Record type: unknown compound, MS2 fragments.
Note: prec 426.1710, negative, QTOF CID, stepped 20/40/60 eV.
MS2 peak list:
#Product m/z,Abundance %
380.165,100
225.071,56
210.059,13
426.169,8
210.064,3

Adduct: [M+HCOO]-
Formula: C18H27N3O4S
Groups: amide; alcohol; aniline nitrogen; sulfonamide; benzene ring; piperidine
Smiles: CN1CCCc2ccc(S(=O)(=O)N3CCC(C(=O)NCCO)CC3)cc21
